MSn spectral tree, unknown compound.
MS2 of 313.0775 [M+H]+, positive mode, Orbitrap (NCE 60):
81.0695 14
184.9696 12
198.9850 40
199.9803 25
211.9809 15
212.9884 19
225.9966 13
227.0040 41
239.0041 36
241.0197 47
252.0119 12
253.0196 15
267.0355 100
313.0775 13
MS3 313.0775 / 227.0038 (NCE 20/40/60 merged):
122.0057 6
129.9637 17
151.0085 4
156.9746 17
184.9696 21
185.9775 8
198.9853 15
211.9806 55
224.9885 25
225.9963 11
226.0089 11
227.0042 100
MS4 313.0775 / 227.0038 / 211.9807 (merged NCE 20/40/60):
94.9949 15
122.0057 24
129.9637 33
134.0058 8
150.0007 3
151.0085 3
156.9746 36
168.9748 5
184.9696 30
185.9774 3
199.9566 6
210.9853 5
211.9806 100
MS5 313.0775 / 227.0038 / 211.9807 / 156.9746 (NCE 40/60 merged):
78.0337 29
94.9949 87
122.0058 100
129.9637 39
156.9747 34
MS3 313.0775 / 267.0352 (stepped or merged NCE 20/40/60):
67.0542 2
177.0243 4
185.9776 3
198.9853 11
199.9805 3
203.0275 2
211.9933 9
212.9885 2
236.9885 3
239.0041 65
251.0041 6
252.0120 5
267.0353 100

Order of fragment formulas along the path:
C14H18ClN2O2S+, minus C5H10O gives C9H8ClN2OS+, minus CH3 gives C8H5ClN2OS+, minus C2HNO gives C6H4ClNS+
C14H18ClN2O2S+, minus C2H6O gives C12H12ClN2OS+
1. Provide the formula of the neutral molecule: C14H17ClN2O2S
2. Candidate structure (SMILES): COc1ccc(Cl)c2sc(N3CCCC(CO)C3)nc12
